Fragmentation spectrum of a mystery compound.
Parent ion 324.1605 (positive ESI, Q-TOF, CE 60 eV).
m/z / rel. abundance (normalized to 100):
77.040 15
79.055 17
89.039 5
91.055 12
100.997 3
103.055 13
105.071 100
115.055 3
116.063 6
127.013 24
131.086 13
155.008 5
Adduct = [M+H]+
Formula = C20H21NO3
Smiles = C1CCN(C(=O)CC(C(=O)O)c2ccccc2)Cc2ccccc21
